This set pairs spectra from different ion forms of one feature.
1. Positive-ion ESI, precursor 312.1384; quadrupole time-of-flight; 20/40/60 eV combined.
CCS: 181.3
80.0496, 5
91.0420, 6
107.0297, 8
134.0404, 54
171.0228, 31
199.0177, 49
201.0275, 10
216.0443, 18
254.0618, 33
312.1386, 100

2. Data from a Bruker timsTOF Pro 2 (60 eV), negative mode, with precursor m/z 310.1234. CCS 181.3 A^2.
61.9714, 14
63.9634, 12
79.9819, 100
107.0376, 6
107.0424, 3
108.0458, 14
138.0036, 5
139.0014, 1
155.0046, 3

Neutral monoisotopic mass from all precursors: 311.1311 from 312.1384 as [M+H]+; 311.1307 from 310.1234 as [M-H]-.
Question: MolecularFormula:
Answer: C14H21N3O3S
Question: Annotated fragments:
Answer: from the [M-H]- precursor, 155.0046 C6H5NO2S-; 138.0036 C6H4NOS-; 79.9819 H2NO2S-; 63.9634 O2S-; 61.9714 NOS-
Question: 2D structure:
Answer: Cc1ncc(S(N)(=O)=O)cc1C(=O)NCC1(C(C)C)CC1
